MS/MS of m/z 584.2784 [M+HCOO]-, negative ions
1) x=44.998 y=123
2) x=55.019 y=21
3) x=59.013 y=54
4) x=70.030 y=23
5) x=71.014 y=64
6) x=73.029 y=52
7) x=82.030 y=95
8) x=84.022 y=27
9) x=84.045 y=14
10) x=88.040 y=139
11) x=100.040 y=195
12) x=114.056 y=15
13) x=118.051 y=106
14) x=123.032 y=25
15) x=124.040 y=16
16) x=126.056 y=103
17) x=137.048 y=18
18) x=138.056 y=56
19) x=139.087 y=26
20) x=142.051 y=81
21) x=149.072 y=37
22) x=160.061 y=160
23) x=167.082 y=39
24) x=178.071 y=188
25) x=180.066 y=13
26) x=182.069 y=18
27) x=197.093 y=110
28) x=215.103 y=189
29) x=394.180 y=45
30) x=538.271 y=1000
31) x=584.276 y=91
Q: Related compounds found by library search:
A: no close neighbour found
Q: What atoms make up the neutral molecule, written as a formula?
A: C21H41N5O11
Q: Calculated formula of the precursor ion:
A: C22H42N5O13-
Q: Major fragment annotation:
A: 538.271 C21H40N5O11-, 215.103 C9H15N2O4-, 178.071 C6H12NO5-, 160.061 C6H10NO4-, 100.040 C4H6NO2-
Q: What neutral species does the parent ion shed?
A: CH2O2 (formic acid from the adduct) to 538.271
Q: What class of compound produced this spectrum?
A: Organooxygen compounds / Carbohydrates and carbohydrate conjugates
Q: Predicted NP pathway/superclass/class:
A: Carbohydrates; Polyols
Q: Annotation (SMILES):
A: CNC1C(OC2OC(CO)C(N)C(O)C2O)OC2CC(N)C(OC3C(N)CC(N)C(O)C3O)OC2C1O
Q: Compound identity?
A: apramycin
Q: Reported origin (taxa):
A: Streptoalloteichus hindustanus
Q: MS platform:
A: Orbitrap ID-X, MSn scans merged into one pseudo-MS2
Q: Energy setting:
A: NCE 20/30/40/60 merged
